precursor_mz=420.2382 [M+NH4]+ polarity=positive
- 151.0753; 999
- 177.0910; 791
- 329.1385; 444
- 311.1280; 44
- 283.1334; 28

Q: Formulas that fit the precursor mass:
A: C23H30O6 (+0.3 ppm), C11H31ClN10O2S (+0.8 ppm), C17H31N4O5P (+2.9 ppm), C21H35FO2S2 (-4.7 ppm); 46 CHNOPSFCl formulas within 5 ppm
Q: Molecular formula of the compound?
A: C23H30O6
Q: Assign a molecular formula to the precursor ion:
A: C23H34NO6+
Q: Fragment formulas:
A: 329.1385 C19H21O5+, 311.1280 C19H19O4+, 177.0910 C11H13O2+, 151.0753 C9H11O2+
Q: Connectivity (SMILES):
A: COc1ccc(CCC(O)c2cccc(OCC(=O)OC(C)(C)C)c2)cc1OC
Q: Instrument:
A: Orbitrap ID-X
Q: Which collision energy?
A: NCE 15
